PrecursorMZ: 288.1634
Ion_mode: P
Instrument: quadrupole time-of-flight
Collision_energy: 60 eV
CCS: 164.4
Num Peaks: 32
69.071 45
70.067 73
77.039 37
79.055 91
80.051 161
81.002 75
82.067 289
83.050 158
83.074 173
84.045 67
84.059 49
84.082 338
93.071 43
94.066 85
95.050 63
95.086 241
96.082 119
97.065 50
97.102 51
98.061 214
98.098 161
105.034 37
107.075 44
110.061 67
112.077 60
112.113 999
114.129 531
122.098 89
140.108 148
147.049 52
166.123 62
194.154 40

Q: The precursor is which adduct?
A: [M+H]+
Q: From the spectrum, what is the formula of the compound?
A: C14H25NO3S
Q: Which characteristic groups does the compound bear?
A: amide, sulfone, long alkyl chain
Q: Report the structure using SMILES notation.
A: C1CC1(CC(=O)N1CCCCCCC1)CS(C)(=O)=O
